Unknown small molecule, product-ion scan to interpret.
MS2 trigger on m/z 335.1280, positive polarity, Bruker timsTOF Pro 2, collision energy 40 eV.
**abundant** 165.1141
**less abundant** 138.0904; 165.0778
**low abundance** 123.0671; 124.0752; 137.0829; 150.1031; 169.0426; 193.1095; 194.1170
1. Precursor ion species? [M+H]+
2. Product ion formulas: 165.1141 C8H13N4+, 165.0778 C7H9N4O+, 123.0671 C5H7N4+
3. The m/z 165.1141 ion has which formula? C8H13N4+
4. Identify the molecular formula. C16H19ClN4O2
5. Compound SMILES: Cc1ccc(Cl)c(OC(C)C(=O)Nc2nnc3n2CCCC3)c1
